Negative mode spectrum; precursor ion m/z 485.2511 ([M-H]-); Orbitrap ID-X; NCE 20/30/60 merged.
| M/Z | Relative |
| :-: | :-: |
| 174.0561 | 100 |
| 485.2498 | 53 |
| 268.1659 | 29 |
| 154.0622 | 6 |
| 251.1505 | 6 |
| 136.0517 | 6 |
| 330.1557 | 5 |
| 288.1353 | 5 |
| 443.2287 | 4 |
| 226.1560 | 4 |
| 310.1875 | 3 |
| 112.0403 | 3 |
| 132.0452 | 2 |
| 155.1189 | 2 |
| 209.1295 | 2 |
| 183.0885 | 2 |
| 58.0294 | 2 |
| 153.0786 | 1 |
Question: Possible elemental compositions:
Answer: C27H38F4OS (+0.9 ppm), C24H34N6O5 (-1.4 ppm), C15H36FN10O5P (-1.7 ppm), C24H39FN2O5S (+4.1 ppm), C21H41ClF2N4O2S (-4.7 ppm); 85 CHNOPSFCl formulas within 5 ppm
Question: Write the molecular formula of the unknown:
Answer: C24H34N6O5
Question: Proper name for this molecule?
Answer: Ac-Leu-Arg-AMC
Question: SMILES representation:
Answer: CC(=O)NC(CC(C)C)C(=O)NC(CCCN=C(N)N)C(=O)Nc1ccc2c(C)cc(=O)oc2c1
